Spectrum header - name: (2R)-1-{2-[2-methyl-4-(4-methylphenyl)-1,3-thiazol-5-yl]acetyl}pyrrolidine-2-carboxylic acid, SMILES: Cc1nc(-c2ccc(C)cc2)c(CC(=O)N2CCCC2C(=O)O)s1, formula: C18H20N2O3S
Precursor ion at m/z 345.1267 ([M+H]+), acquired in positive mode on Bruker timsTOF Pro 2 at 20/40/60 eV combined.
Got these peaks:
major (30-100%) at m/z 161.043; 345.127 [C18H21N2O3S+].
moderate (5-30%) at m/z 128.063; 202.069 [C12H12NS+]; 230.064 [C13H12NOS+]; 248.075.
minor (0-5%) at m/z 117.071; 144.082; 147.027; 189.038; 301.138 [C17H21N2OS+].
Collision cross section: 185.3
